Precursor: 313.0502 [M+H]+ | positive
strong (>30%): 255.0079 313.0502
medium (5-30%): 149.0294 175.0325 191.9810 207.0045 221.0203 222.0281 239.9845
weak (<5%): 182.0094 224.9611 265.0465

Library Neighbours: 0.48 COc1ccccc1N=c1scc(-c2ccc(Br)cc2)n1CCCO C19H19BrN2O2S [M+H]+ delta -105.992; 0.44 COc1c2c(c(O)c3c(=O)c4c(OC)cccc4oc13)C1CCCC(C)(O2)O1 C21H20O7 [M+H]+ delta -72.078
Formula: C13H16N2OS3
Fragments: 255.0079 C10H11N2S3+; 239.9845 C9H8N2S3+; 224.9611 C8H5N2S3+; 222.0281 C10H10N2S2+; 221.0203 C10H9N2S2+; 207.0045 C9H7N2S2+; 191.9810 C8H4N2S2+
Name: 6,6-dimethyl-2,4-bis(methylsulfanyl)-5,8-dihydro-6H-pyrano[4',3':4,5]thieno[2,3-d]pyrimidine
Smiles: CSc1nc(SC)c2c3c(sc2n1)COC(C)(C)C3
Instrument: Orbitrap ID-X
Collision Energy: stepped or merged NCE 20/45/60
